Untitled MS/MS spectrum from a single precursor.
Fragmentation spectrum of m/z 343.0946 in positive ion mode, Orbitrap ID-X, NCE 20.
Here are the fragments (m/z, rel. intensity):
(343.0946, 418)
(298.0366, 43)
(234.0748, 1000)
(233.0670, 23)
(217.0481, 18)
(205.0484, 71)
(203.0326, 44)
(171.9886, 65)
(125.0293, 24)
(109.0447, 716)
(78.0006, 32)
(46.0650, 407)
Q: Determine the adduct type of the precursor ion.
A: [M+H]+
Q: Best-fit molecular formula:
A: C15H19FN2O2S2
Q: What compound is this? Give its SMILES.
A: CN(C)C(CNS(=O)(=O)Cc1ccc(F)cc1)c1ccsc1
